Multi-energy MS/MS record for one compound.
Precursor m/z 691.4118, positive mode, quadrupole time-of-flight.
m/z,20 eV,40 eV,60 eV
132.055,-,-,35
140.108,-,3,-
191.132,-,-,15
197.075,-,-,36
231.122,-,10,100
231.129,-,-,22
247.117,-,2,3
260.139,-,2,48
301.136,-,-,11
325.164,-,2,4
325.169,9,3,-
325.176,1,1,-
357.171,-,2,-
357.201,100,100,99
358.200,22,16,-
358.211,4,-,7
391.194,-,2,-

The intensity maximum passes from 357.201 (C16H26N6NaO2+) at low energy to 231.122 (C10H16N4NaO+) at high energy.
Which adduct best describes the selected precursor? [2M+Na]+
Fragmentation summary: 357.201 C16H26N6NaO2+; 231.122 C10H16N4NaO+; 132.055 C7H6N3+
Which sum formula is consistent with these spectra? C16H26N6O2
What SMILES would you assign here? CC(C)(C)c1noc(CN2CCCC(O)(Cc3nncn3C)C2)n1
